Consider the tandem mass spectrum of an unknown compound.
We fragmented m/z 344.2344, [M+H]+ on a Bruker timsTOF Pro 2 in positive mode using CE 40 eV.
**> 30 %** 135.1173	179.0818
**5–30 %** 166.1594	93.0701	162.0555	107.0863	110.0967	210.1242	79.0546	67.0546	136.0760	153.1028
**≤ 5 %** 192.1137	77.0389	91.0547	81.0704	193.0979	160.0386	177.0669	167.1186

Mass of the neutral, [M+H]+ basis: 344.2344 - 1.0073 = 343.2271 Da
Candidate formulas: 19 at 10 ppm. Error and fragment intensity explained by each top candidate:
C17H30FN3O3 0.0 ppm, 79%
C20H29N3O2 +3.3 ppm, 99%
C15H30ClN7 +5.8 ppm, 87%
C17H33N3O2S -6.5 ppm, 79%
C13H26FN9O +7.8 ppm, 77%
Assigning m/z 167.1186 as C9H15N2O+ works for C20H29N3O2; the same peak has no subformula in C15H30ClN7.
Formula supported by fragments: C20H29N3O2, +3.3 ppm, RDBE 8.
How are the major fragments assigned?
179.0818 C9H11N2O2+, loss of C11H19N
166.1594 C11H20N+, loss of C9H10N2O2
162.0555 C9H8NO2+, loss of C11H22N2
135.1173 C10H15+, loss of C10H15N3O2
110.0967 C7H12N+, loss of C13H18N2O2
107.0863 C8H11+, loss of C12H19N3O2
93.0701 C7H9+, loss of C13H21N3O2
Annotation: C12CC3CC(C1)CC(C3)C2N(C)C(=O)c1[nH]c(C)c(C(N)=O)c1CC, C20H29N3O2
